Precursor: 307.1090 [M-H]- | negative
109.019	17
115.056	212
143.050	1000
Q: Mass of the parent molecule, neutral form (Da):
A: 308.1161
Q: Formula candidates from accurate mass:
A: C11H21F4O3P (-0.5 ppm), C18H16N2O3 (+0.6 ppm), C13H25ClN2S2 (+4.9 ppm), C8H17ClF4N6 (+7.6 ppm); 45 CHNOPSFCl formulas within 10 ppm
Q: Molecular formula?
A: C18H16N2O3
Q: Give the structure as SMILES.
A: COc1ccc(NC(=O)COc2ccc3ccccc3c2)cn1
Q: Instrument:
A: Bruker timsTOF Pro 2
Q: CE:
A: 60 eV
Q: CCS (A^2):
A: 179.3
